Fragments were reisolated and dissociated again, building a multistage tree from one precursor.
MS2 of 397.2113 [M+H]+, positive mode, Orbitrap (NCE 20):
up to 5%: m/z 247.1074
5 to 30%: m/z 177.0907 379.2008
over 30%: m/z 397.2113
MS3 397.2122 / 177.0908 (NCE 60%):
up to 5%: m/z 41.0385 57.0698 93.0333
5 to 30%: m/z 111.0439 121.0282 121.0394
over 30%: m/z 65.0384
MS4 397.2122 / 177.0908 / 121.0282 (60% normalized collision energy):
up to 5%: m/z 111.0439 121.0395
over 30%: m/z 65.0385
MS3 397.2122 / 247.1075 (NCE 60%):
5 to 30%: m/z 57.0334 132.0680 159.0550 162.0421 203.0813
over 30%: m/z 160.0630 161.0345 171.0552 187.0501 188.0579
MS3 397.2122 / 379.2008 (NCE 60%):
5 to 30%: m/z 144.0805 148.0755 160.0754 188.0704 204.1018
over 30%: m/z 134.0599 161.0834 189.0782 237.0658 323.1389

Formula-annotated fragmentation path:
C23H29N2O4+, minus C12H16N2O2 gives C11H13O2+, minus C4H8 gives C7H5O2+
C23H29N2O4+, minus C10H14O gives C13H15N2O3+
C23H29N2O4+, minus H2O gives C23H27N2O3+
Formula: C23H28N2O4
Smiles: CCCCOc1ccc(C(=O)Nc2ccc(OC)c(N3CCCCC3=O)c2)cc1
